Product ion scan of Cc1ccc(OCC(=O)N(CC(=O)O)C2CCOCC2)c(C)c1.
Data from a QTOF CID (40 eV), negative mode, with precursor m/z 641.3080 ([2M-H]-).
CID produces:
320.1502:100 121.0658:74 198.0774:31 276.1603:10 175.0762:7 158.0825:6 161.0611:5 163.0763:2
CCS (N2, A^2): 253.7
